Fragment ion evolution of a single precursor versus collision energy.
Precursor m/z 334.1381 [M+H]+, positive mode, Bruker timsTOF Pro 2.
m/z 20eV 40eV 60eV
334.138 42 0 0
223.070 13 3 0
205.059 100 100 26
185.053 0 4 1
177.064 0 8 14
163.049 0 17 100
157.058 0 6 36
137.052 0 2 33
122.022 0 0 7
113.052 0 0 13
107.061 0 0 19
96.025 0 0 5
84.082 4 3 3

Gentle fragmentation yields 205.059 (C8H8F3N2O+) as the main ion, while stronger fragmentation makes 163.049 (C6H6F3N2+) the main ion.
Assigned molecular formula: C14H18F3N3O3
SMILES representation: Cn1ccnc1C(CC(=O)N1CCCCC1C(=O)O)C(F)(F)F
